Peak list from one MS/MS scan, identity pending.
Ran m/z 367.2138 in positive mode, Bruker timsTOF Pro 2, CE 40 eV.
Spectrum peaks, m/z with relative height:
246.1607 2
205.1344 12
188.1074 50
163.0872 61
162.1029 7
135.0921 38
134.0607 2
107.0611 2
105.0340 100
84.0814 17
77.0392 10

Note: [M+H]+ assumed; M = 367.2138 - 1.0073 = 366.2065 Da.
Candidate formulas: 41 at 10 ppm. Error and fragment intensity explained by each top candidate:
C14H26N10S +0.7 ppm, 100%
C21H26N4O2 +2.6 ppm, 100%
C16H27ClN8 +4.9 ppm, 100%
C16H24F2N8 -7.3 ppm, 100%
C17H22N10 +9.9 ppm, 100%
Equally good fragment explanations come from C21H26N4O2 and C17H22N10. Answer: C21H26N4O2, with +2.6 ppm error and RDBE 11.
With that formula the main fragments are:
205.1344 C12H17N2O+, loss of C9H10N2O
188.1074 C12H14NO+, loss of C9H13N3O
163.0872 C9H11N2O+, loss of C12H16N2O
135.0921 C8H11N2+, loss of C13H16N2O2
105.0340 C7H5O+, loss of C14H22N4O; benzoyl
84.0814 C5H10N+, loss of C16H17N3O2; tetrahydropyridinium (piperidine type)
77.0392 C6H5+, loss of C15H22N4O2; phenyl
The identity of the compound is O=C(Cc1n[nH]c2c1CCCC2)NC1CCCN(C(=O)c2ccccc2)C1, formula C21H26N4O2.
